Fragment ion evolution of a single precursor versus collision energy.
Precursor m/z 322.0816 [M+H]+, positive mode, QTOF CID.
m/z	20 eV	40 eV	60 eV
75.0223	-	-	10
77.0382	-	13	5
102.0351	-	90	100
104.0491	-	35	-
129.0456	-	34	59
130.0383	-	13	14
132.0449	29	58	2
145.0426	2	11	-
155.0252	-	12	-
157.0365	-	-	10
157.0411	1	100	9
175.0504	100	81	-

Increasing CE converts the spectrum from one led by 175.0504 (C9H7N2O2+) to one led by 102.0351 (C7H4N+).
Propose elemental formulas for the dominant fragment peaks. 175.0504 C9H7N2O2+; 157.0411 C9H5N2O+; 155.0252 C9H3N2O+; 145.0426 C8H5N2O+; 132.0449 C8H6NO+; 129.0456 C8H5N2+; 104.0491 C7H6N+; 102.0351 C7H4N+. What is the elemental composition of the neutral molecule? C17H11N3O4. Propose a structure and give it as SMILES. N#Cc1ccc(OCC(=O)Nc2cccc3c2C(=O)NC3=O)cc1.
